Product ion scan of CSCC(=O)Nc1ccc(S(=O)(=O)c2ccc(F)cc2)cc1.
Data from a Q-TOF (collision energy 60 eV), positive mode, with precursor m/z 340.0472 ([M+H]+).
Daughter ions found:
strong (>30%): 93.058 105.070 109.029
medium (5-30%): 77.039 [C6H5+] 91.055 92.050 [C6H6N+] 95.030 [C6H4F+] 106.066 [C7H8N+]
